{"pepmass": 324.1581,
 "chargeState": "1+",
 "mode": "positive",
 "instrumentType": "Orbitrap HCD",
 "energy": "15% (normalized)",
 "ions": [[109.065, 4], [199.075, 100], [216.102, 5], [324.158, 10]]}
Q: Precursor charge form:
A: [M+H]+
Q: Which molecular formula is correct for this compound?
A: C20H21NO3
Q: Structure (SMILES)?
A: CCOc1ccc2ccccc2c1C(=O)NC(C)Cc1ccoc1
